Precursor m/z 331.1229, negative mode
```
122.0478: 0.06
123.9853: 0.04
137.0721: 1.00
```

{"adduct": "[M-H]-", "formula": "C16H20N4O2S", "smiles": "CN(C)c1ncccc1OC1CCN(C(=O)Nc2ccsc2)C1", "instrument": "Bruker timsTOF Pro 2", "collision_energy": "stepped 20/40/60 eV", "ccs": "183.8"}
